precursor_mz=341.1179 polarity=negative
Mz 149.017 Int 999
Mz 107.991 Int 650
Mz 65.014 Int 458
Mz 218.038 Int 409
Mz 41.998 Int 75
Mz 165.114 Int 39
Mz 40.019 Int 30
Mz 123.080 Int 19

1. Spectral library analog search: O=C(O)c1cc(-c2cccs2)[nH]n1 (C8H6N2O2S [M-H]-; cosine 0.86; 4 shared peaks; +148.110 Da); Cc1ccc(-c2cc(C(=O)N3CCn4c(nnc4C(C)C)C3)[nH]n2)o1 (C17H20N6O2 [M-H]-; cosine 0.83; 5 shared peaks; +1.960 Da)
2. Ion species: [M-H]-
3. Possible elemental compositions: C13H24FO7P (+2.4 ppm), C16H18N6OS (-3.2 ppm), C16H24ClN2O2P (-3.6 ppm); 39 CHNOPSFCl formulas within 5 ppm
4. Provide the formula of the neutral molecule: C16H18N6OS
5. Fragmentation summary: 218.038 C10H8N3OS-; 165.114 C8H13N4-; 149.017 C7H5N2S-; 65.014 C3HN2-; 41.998 CNO-
6. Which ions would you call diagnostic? 41.998 = cyanate
7. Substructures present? amide; thiophene; pyrazole
8. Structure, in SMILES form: n1nc2n(c1C(C)C)CCN(C(=O)c1cc(-c3cccs3)[nH]n1)C2
9. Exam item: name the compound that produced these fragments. 5-[3-(PROPAN-2-YL)-5H,6H,7H,8H-[1,2,4]TRIAZOLO[4,3-A]PYRAZINE-7-CARBONYL]-3-(THIOPHEN-2-YL)-1H-PYRAZOLE
10. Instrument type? Orbitrap ID-X
11. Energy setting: NCE 60%
